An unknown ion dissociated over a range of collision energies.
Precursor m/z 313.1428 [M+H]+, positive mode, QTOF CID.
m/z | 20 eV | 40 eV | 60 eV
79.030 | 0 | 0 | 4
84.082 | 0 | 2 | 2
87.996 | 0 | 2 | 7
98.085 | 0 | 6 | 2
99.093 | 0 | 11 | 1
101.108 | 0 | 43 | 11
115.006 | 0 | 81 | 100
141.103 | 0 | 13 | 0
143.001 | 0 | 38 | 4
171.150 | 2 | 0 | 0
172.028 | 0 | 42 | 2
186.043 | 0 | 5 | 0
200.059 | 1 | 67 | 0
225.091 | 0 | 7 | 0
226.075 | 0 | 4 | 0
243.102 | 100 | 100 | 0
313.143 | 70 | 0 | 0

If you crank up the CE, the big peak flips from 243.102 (C10H16ClN4O+) to 115.006 (C4H4ClN2+).
Q: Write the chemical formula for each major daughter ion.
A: 243.102 C10H16ClN4O+; 200.059 C8H11ClN3O+; 172.028 C6H7ClN3O+; 143.001 C5H4ClN2O+; 141.103 C7H13N2O+; 115.006 C4H4ClN2+; 101.108 C5H13N2+; 99.093 C5H11N2+
Q: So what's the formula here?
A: C14H21ClN4O2
Q: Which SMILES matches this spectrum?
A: CC(C)C(=O)N1CCCN(C(=O)Cn2cc(Cl)cn2)CC1
Q: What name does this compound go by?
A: 1-{4-[2-(4-chloro-1H-pyrazol-1-yl)acetyl]-1,4-diazepan-1-yl}-2-methylpropan-1-one
